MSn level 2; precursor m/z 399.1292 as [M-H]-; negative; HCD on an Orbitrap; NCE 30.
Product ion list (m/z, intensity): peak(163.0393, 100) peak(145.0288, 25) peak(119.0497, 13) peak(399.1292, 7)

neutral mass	400.1369
candidate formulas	C18H24O10 (-1.2 ppm), C14H20F4N4O5 (-1.3 ppm), C28H17FN2 (-2.7 ppm), C9H24ClF3N8O2S (-4.7 ppm); 78 CHNOPSFCl formulas within 5 ppm
formula	C18H24O10
fragments	163.0393 C9H7O3-, 145.0288 C9H5O2-, 119.0497 C8H7O-
rdbe	7
class	Glycerolipids
smiles	O=C(C=Cc1ccc(O)cc1)OCC(O)COC1OC(CO)C(O)C(O)C1O
name	Regaloside A
main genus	Lilium
